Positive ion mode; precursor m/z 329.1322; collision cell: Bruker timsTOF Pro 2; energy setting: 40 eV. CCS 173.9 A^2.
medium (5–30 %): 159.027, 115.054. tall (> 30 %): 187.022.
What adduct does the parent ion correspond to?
[M+H]+
Identify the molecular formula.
C18H20N2O2S
Identify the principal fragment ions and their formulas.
187.022 C11H7OS+; 159.027 C10H7S+
Top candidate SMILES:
CNC(=O)C1CCCN(C(=O)c2cscc2-c2ccccc2)C1
